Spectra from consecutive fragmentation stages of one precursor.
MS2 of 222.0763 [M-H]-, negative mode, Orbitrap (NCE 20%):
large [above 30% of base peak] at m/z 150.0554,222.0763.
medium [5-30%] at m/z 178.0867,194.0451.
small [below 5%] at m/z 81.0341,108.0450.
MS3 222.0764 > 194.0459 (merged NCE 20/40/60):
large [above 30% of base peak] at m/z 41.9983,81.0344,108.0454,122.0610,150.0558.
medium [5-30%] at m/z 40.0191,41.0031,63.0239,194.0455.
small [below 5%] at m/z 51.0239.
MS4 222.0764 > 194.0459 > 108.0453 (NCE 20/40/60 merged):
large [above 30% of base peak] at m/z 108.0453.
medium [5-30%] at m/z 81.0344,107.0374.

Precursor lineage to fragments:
C11H12NO4- -(C2H4)-> C9H8NO4- -(C3H2O3)-> C6H6NO-
1. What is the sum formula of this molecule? C11H13NO4
2. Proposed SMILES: c1(C)occc1C(=O)NC1(C(=O)O)CCC1
